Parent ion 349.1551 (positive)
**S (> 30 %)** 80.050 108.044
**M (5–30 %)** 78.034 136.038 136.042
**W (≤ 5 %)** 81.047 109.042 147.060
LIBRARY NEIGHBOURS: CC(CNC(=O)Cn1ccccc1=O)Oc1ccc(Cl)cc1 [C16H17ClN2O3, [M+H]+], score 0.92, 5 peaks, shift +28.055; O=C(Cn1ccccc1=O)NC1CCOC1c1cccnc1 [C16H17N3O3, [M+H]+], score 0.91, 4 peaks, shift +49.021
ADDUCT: [M+H]+
CANDIDATE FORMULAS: C21H20N2O3 (+1.2 ppm), C19H17FN6 (-5.9 ppm), C11H21ClF4N6 (+7.4 ppm), C12H23F3N2O6 (-8.6 ppm), C9H17F5N8O (+9.4 ppm); 69 CHNOPSFCl formulas within 10 ppm
FORMULA: C21H20N2O3
GROUPS: amide, benzene ring, pyridine
SMILES: O=C(Cn1ccccc1=O)NCCOc1ccccc1-c1ccccc1
INSTRUMENT: Bruker timsTOF Pro 2
COLLISION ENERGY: 60 eV
CCS: 259.9
